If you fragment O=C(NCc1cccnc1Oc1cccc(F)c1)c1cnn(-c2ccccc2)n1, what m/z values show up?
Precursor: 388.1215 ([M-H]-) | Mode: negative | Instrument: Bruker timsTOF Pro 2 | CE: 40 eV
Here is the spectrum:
MEDIUM: m/z 111.0260 [C6H4FO-]; 144.0560 [C8H6N3-]; 144.0594
LARGE: m/z 92.0511 [C6H6N-]; 117.0456 [C7H5N2-]
